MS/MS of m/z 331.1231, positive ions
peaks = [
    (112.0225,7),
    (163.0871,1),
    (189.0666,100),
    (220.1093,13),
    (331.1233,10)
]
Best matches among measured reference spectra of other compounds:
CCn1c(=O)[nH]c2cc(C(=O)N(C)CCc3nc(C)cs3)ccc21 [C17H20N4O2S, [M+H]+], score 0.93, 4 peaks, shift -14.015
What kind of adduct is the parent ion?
[M+H]+
Mass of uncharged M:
330.1150
Which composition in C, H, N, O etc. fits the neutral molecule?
C16H18N4O2S
Fragment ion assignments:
220.1093 C11H14N3O2+; 189.0666 C10H9N2O2+; 112.0225 C5H6NS+
Rings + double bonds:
10
Which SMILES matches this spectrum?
CCn1c(=O)[nH]c2cc(C(=O)N(C)CCc3nccs3)ccc21
Instrument:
Bruker timsTOF Pro 2
Collision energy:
20 eV
Collision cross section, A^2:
182.7
